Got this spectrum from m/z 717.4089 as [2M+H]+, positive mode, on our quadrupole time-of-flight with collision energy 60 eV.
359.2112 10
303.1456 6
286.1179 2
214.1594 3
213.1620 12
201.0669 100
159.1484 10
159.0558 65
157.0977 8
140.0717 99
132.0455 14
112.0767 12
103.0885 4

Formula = C19H26N4O3
Precursor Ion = C38H53N8O6+
Fragments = 201.0669 C11H9N2O2+; 159.0558 C9H7N2O+; 140.0717 C7H10NO2+
Smiles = CCN(CC(=O)NC(C)(C)C)C(=O)CCn1ncc(=O)c2ccccc21
